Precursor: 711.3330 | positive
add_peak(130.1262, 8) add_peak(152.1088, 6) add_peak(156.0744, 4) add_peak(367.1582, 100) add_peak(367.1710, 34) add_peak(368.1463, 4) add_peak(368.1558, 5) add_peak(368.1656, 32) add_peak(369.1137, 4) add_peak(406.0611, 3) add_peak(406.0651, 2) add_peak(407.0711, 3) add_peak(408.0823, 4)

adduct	[2M+Na]+
formula	C17H23F3N2O2
groups	urea, benzene ring, piperidine, trifluoromethyl
name	4-ethoxy-N-{1-[3-(trifluoromethyl)phenyl]ethyl}piperidine-1-carboxamide
smiles	CCOC1CCN(C(=O)NC(C)c2cccc(C(F)(F)F)c2)CC1
instrument	Bruker timsTOF Pro 2
collision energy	60 eV
ccs	260.4
